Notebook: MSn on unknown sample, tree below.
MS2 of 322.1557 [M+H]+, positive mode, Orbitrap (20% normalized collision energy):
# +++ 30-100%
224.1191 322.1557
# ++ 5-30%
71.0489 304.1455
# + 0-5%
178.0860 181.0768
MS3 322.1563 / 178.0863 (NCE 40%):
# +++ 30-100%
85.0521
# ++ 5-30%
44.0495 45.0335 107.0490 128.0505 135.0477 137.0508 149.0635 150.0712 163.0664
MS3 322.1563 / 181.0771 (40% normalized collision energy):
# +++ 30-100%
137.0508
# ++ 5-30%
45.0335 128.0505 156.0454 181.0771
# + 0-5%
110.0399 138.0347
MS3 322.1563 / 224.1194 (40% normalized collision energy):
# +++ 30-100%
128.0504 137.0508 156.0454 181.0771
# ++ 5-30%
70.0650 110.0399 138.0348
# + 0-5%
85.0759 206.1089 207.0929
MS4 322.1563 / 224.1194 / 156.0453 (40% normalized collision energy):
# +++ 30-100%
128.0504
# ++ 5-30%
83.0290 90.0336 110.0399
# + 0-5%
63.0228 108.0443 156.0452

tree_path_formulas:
C16H21FN3O3+, minus C6H9FN2O gives C10H12NO2+
C16H21FN3O3+, minus C7H11NO2 gives C9H10FN2O+
C16H21FN3O3+, minus C5H6O2 gives C11H15FN3O+, minus CH9FN2 gives C10H6NO+
formula: C16H20FN3O3
smiles: Cc1cnc(C(=O)N2CCN(C(=O)C3CCCO3)CC2)c(F)c1
